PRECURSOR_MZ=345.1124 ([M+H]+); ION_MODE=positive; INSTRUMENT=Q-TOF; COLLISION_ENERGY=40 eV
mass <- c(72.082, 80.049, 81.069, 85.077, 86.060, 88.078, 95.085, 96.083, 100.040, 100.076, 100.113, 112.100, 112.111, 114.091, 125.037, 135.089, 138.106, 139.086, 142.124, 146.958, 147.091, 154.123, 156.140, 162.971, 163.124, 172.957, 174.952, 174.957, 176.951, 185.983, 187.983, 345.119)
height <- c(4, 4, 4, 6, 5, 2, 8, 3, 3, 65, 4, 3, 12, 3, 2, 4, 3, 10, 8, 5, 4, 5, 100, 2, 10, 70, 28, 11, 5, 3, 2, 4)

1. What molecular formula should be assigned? C16H22Cl2N2O2
2. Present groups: amide, tertiary amine, benzene ring, morpholine, aryl chloride
3. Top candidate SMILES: CC(C)CN1CCOC(CNC(=O)c2cc(Cl)cc(Cl)c2)C1
4. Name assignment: 3,5-dichloro-N-{[4-(2-methylpropyl)morpholin-2-yl]methyl}benzamide
